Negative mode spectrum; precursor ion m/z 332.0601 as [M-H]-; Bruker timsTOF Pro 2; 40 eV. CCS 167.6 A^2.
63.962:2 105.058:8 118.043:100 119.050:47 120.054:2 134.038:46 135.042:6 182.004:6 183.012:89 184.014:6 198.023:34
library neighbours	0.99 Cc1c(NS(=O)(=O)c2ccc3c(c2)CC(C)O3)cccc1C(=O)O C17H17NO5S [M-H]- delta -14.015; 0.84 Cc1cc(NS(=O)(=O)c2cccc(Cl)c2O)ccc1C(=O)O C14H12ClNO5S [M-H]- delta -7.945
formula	C16H15NO5S
fragments	198.023 C8H8NO3S-, 183.012 C8H7O3S-, 134.038 C8H6O2-, 118.043 C8H6O-, 105.058 C7H7N-
smiles	Cc1c(NS(=O)(=O)c2ccc3c(c2)CCO3)cccc1C(=O)O
